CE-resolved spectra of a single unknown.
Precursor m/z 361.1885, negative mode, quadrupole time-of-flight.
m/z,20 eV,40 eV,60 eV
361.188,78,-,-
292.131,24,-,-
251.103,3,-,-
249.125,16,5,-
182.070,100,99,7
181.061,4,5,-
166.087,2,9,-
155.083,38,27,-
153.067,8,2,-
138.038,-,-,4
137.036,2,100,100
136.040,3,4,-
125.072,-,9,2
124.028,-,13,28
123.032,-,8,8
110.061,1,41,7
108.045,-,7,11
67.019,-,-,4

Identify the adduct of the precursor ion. [M-H]-
Main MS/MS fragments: 249.125 C13H17N2O3-; 155.083 C7H11N2O2-; 137.036 C6H5N2O2-; 110.061 C6H8NO-; 108.045 C6H6NO-
What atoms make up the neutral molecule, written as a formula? C18H26N4O4
Structural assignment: Cc1noc(C)c1CC(=O)NC(c1nc(C(C)C)no1)C1CCOCC1
